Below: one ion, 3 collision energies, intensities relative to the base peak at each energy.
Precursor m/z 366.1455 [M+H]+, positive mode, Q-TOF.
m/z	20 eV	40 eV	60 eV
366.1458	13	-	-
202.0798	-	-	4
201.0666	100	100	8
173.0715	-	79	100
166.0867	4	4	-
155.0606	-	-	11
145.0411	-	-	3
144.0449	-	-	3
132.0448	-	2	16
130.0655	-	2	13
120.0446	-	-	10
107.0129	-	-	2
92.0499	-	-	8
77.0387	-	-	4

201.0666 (C11H9N2O2+) is most intense at low collision energy but is overtaken by 173.0715 (C10H9N2O+) at high collision energy.
Which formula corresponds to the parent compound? C20H19N3O4
Structure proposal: O=C(CCc1nc2ccccc2c(=O)[nH]1)Nc1ccc2c(c1)OCCCO2
